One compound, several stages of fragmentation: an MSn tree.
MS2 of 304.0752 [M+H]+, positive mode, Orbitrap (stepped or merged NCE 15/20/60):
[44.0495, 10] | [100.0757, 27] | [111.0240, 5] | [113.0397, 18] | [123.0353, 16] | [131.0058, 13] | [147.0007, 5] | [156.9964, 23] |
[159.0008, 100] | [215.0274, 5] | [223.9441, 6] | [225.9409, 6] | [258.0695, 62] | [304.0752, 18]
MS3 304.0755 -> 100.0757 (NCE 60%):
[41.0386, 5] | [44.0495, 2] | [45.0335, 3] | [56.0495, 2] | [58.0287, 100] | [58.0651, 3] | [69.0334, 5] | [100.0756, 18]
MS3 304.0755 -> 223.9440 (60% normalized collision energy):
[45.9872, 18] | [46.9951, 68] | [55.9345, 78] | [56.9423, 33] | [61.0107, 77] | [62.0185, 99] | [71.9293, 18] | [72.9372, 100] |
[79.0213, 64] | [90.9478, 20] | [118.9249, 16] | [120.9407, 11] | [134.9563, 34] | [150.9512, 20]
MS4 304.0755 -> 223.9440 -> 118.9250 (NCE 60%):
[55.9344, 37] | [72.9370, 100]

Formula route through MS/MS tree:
C13H16ClFNO4+ -(C8H6ClFO3)-> C5H10NO+
Question: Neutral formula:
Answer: C13H15ClFNO4
Question: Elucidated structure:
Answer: c1(F)ccc(OCC(=O)N(C)CCCC(=O)O)c(Cl)c1
